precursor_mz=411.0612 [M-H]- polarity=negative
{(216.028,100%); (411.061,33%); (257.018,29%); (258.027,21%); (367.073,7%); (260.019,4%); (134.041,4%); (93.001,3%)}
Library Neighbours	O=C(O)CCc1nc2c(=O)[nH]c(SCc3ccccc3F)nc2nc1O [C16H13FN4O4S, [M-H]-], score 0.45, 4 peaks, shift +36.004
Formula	C21H14F2N2O3S
Precursor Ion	C21H13F2N2O3S-
Smiles	O=C(Cn1c(=O)n(Cc2ccc(F)cc2)c(=O)c2sccc21)c1ccc(F)cc1
Instrument	Orbitrap ID-X
Collision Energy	stepped or merged NCE 20/30/60
